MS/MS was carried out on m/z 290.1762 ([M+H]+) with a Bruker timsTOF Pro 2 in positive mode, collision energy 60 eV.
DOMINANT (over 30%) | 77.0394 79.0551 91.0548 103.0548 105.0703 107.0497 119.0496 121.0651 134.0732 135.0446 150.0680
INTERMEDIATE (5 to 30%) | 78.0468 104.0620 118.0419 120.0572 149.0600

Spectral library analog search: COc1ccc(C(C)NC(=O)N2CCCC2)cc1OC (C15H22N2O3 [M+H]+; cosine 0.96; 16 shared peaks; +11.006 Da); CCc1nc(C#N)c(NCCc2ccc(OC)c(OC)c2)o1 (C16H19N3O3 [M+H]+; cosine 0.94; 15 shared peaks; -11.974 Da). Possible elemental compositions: C17H23NO3 (+3.9 ppm), C11H24N5O2P (+7.5 ppm), C10H20FN7O2 (+9.2 ppm); 12 CHNOPSFCl formulas within 10 ppm. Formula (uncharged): C17H23NO3. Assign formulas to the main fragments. 135.0446 C8H7O2+; 91.0548 C7H7+; 77.0394 C6H5+. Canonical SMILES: COc1ccc(CCNC(=O)CC2C=CCC2)cc1OC.
